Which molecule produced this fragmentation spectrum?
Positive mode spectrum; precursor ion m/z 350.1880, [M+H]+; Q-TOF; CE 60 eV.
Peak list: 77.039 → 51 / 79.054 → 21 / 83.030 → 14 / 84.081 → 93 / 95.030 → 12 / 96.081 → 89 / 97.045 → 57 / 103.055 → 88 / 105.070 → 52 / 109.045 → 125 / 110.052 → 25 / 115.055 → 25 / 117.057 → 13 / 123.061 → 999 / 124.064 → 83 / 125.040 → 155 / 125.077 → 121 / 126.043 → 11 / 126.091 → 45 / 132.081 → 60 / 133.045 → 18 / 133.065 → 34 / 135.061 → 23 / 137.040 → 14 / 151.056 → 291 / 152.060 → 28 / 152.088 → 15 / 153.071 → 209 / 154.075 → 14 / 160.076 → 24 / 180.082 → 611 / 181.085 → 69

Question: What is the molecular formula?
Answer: C18H24FN3O3
Question: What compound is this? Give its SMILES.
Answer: CC(=O)NC1CCCN(C(=O)CN2CCOc3cccc(F)c3C2)C1
